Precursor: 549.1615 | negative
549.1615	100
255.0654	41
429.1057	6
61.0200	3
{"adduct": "[M-H]-", "formula": "C26H30O13", "fragments": "429.1057 C18H21O12-, 255.0654 C15H11O4-", "class": "Flavonoids", "np_class": "Shikimates and Phenylpropanoids > Flavonoids > Chalcones", "smiles": "C1(OC2C(Oc3ccc(C(=O)C=Cc4ccc(O)cc4)c(O)c3)OC(CO)C(O)C2O)OCC(O)(CO)C1O", "name": "Licraside", "instrument": "Orbitrap ID-X", "collision_energy": "NCE 20%"}
